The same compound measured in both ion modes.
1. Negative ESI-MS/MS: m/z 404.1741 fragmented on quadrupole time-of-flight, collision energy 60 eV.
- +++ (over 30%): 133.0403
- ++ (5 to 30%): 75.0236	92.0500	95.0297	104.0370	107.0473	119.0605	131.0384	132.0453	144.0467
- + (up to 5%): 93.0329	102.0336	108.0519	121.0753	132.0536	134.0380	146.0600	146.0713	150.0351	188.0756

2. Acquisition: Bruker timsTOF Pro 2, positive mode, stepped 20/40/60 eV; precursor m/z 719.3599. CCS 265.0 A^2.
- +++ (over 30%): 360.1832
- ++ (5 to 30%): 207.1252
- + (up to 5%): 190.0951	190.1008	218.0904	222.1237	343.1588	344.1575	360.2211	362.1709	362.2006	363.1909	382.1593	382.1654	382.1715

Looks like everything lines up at 359.1759 from 404.1741 as [M+HCOO]-; 359.1763 from 719.3599 as [2M+H]+ neutral.
Molecular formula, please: C18H22FN5O2
Q: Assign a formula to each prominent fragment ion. from the [M+HCOO]- precursor, 133.0403 C7H5N2O-, 119.0605 C7H7N2-, 95.0297 C6H4F-, 92.0500 C6H6N-, 75.0236 C6H3-
Enter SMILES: Fc1ccccc1CNC(=O)CN1CC(C(N)=O)C(c2cnn(C)c2)C1
